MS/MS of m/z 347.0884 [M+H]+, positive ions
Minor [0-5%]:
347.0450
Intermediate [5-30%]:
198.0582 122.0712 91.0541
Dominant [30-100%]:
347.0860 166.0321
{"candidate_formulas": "C17H18N2O2S2 (+0.4 ppm), C15H23O3PS2 (-4.3 ppm), C16H14F4O4 (-4.9 ppm); 56 CHNOPSFCl formulas within 5 ppm", "formula": "C17H18N2O2S2", "smiles": "c1ccc(CNC(=S)Nc2sc3c(c2C(=O)OC)CCC3)cc1", "instrument": "Orbitrap ID-X", "collision_energy": "NCE 20"}
